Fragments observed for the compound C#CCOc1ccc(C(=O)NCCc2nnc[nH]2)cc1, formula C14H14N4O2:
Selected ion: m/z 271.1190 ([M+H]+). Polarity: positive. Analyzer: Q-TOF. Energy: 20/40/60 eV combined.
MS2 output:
[77.039, 22] (C6H5+)
[93.034, 8] (C6H5O+)
[96.056, 4] (C4H6N3+)
[103.055, 24] (C8H7+)
[121.029, 33] (C7H5O2+)
[131.050, 26] (C9H7O+)
[159.045, 100] (C10H7O2+)
[271.120, 5] (C14H15N4O2+)
